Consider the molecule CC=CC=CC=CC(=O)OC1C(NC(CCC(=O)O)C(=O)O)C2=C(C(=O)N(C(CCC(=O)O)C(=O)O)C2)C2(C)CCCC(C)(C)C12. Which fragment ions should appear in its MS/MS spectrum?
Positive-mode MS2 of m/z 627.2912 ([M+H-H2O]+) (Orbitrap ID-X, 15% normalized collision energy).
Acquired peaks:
M/Z abundance assignment
498.2493 132 C28H36NO7+
489.2237 67 C25H33N2O8+
360.1811 1000 C20H26NO5+
342.1705 28 C20H24NO4+
187.1485 94 C14H19+
121.0649 96 C8H9O+
40.0189 20
